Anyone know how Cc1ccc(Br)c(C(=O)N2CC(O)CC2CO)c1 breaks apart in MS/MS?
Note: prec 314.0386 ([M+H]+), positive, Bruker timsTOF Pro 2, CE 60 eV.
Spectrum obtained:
+++ above 30% of base peak:
89.0393	90.0470	168.9653
++ 5-30%:
196.9608	196.9712
+ below 5%:
108.0643
